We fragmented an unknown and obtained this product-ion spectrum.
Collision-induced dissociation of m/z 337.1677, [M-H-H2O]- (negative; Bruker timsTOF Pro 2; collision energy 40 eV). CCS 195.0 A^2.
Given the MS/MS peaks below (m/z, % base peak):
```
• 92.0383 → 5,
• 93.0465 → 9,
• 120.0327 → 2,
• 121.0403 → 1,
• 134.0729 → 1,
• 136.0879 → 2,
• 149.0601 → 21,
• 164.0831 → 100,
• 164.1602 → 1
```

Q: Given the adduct [M-H-H2O]-, what is the neutral mass? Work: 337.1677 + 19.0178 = 356.1855 Da.
Mass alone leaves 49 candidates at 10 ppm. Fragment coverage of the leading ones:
C12H24N10OS 0.0 ppm, 99%
C16H25FN4O4 -1.2 ppm, 99%
C19H24N4O3 +2.0 ppm, 99%
Tie-break: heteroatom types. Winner C19H24N4O3 (+2.0 ppm, RDBE 10); runner-up C12H24N10OS needs more element kinds.
Explaining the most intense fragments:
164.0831 C8H10N3O-, loss of C11H11NO
93.0465 C5H5N2-, loss of C14H16N2O2
92.0383 C5H4N2-, loss of C14H17N2O2
Thus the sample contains N-{[(2R,3S)-1-methyl-2-(1-methyl-1H-pyrazol-5-yl)piperidin-3-yl]methyl}-1,3-dioxaindane-4-carboxamide (C19H24N4O3), drawn as N(CC1CCCN(C)C1c1ccnn1C)C(=O)c1cccc2c1OCO2.
